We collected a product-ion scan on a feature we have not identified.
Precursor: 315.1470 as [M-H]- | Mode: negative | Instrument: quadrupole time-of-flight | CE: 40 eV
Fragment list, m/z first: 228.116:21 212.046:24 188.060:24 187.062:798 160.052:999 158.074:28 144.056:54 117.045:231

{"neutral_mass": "316.1535", "precursor_ion": "C16H19N4O3-", "fragments": "187.062 C9H7N4O-; 144.056 C8H6N3-", "formula": "C16H20N4O3", "rdbe": "9", "groups": "carboxylic acid; amide; pyridine; pyrazole", "smiles": "CC(C)C(C)(CC(=O)O)NC(=O)c1cc(-n2cccn2)ccn1"}
